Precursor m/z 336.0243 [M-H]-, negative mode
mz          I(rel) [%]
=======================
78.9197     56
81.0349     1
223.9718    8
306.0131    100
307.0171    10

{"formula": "C15H16BrNO3", "fragments": "306.0131 C14H13BrNO2-; 223.9718 C9H7BrNO-; 78.9197 Br-", "diagnostic_ions": "78.9197 = bromide", "smiles": "Cc1ccoc1C(=O)NC(C)(CO)c1cccc(Br)c1", "name": "N-[2-(3-bromophenyl)-1-hydroxypropan-2-yl]-3-methylfuran-2-carboxamide", "instrument": "Bruker timsTOF Pro 2", "collision_energy": "20/40/60 eV combined", "ccs": "171.8"}
